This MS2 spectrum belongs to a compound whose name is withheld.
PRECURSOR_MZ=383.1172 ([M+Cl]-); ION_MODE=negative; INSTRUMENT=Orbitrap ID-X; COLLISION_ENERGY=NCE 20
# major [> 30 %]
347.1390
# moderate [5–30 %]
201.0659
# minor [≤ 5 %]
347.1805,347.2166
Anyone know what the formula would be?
C21H20N2O3
What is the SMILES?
CCC(C(=O)Nc1ccccc1NC(=O)c1ccco1)c1ccccc1
